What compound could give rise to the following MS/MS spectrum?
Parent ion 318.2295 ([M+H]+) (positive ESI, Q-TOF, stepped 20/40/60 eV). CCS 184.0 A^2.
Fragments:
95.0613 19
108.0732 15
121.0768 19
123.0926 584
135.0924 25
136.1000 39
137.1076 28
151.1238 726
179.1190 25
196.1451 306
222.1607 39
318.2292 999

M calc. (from [M+H]+): 318.2295 - 1.0073 = 317.2222 Da
Candidate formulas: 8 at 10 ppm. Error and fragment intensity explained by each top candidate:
C14H28FN5O2 -1.5 ppm, 93%
C17H27N5O +2.1 ppm, 99%
C15H32N3O2P -3.1 ppm, 93%
Fragment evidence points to C17H27N5O; deviation +2.1 ppm, 7 rings plus double bonds.
Product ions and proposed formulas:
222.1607 C12H20N3O+, loss of C5H8N2
196.1451 C10H18N3O+, loss of C7H10N2
151.1238 C9H15N2+, loss of C8H13N3O
136.1000 C8H12N2+, loss of C9H16N3O
123.0926 C7H11N2+, loss of C10H17N3O
These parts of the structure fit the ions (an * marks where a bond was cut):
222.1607 *C(C)NC(=O)Cc1c(CC)nn(C)c1CC
196.1451 *NC(=O)Cc1c(CC)nn(C)c1CC
151.1238 *Cc1c(CC)nn(C)c1CC
136.1000 *c1c(CC)nn(C)c1CC
Taken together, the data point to CCc1nn(C)c(CC)c1CC(=O)NC(C)c1cnn(C)c1C (C17H27N5O).
